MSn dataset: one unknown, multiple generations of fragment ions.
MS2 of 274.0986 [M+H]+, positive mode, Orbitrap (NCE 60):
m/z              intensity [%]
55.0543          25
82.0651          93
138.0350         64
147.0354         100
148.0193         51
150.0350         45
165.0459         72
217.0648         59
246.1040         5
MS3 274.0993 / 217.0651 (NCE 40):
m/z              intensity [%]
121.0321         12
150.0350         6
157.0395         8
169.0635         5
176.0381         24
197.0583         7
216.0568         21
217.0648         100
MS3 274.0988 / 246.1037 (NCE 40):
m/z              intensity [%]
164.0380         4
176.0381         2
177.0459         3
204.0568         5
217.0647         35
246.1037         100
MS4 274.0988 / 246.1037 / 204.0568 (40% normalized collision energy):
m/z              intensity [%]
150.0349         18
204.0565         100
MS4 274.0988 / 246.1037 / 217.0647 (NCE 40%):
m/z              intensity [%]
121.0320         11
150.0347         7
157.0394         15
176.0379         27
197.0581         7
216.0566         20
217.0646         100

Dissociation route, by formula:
C14H13FN3O2+, minus CO gives C13H13FN3O+, minus C3H6 gives C10H7FN3O+
C14H13FN3O2+, minus CO gives C13H13FN3O+, minus C2H5 gives C11H8FN3O+
FORMULA: C14H12FN3O2
SMILES: CCCc1nc(-c2nc3cccc(F)c3c(=O)[nH]2)co1
